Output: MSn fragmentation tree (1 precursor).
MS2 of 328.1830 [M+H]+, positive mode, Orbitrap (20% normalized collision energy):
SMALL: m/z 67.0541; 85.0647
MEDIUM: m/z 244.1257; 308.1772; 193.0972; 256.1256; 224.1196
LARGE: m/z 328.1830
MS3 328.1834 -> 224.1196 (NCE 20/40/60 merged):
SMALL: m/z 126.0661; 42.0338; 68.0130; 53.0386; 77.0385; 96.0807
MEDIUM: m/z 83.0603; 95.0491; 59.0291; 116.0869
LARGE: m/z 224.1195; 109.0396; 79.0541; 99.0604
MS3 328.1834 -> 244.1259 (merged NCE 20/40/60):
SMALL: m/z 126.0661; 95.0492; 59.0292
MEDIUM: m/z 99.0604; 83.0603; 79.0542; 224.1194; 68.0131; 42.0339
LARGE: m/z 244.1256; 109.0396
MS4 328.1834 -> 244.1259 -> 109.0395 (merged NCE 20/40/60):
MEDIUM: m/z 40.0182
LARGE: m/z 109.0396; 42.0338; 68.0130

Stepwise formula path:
C16H24F2N3O2+ -(C5H9FO)-> C11H15FN3O+
C16H24F2N3O2+ -(C5H8O)-> C11H16F2N3O+ -(C6H11F2N)-> C5H5N2O+
FORMULA	C16H23F2N3O2
SMILES	Cc1c(C(=O)NC2CCC(F)(F)CC2)cnn1C1CCOCC1
